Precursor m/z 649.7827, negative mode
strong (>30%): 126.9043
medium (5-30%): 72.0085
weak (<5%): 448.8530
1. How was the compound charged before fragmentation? [M-H]-
2. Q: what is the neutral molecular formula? C15H12I3NO4
3. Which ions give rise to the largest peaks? 72.0085 C2H2NO2-
4. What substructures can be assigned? carboxylic acid, phenol, primary amine, benzene ring
5. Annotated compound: liothyronine
6. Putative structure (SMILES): NC(Cc1cc(I)c(Oc2ccc(O)c(I)c2)c(I)c1)C(=O)O
7. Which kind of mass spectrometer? Orbitrap ID-X
8. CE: NCE 30
